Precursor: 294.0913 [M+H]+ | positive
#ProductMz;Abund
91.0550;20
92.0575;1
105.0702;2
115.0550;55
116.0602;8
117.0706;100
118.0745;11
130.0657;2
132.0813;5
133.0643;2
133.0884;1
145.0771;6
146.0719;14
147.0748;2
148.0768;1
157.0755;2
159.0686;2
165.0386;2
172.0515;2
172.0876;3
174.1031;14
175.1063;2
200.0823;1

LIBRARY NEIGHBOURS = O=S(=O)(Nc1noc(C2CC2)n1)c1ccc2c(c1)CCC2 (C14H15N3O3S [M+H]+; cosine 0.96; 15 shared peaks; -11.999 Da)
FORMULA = C13H15N3O3S
SMILES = O=S(=O)(Nc1noc(CC)n1)c1ccc2c(c1)CCC2
INSTRUMENT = Bruker timsTOF Pro 2
COLLISION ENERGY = 40 eV
CCS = 168.4
